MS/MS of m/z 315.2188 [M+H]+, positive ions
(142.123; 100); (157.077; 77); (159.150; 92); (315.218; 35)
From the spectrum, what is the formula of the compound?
C18H26N4O
What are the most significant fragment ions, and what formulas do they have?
159.150 C8H19N2O+, 157.077 C10H9N2+, 142.123 C8H16NO+
Which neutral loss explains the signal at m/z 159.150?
C10H8N2
Best-matching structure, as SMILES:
C(NCc1c[nH]nc1-c1ccccc1)C1CCN(CCO)CC1
Compound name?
2-[4-({[(3-phenyl-1H-pyrazol-4-yl)methyl]amino}methyl)piperidin-1-yl]ethan-1-ol
Instrument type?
Bruker timsTOF Pro 2
Collision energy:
20 eV
CCS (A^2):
171.2
